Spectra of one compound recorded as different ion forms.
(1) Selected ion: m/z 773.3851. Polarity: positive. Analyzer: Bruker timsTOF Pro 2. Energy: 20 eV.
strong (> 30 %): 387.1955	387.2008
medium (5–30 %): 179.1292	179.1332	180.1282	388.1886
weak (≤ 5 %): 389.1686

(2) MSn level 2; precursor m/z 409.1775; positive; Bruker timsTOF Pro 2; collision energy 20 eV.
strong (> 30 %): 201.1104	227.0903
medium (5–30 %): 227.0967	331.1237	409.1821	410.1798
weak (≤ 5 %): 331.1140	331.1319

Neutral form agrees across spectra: 386.1889 from 773.3851 as [2M+H]+; 386.1883 from 409.1775 as [M+Na]+.
Question: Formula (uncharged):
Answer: C19H26N6OS
Question: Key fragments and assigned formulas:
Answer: from the [2M+H]+ precursor, 387.1955 C19H27N6OS+; 179.1292 C9H15N4+
Question: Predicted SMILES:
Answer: CCC1CCc2nc(NC(=O)NC3CCN(c4cccnn4)CC3)sc2C1
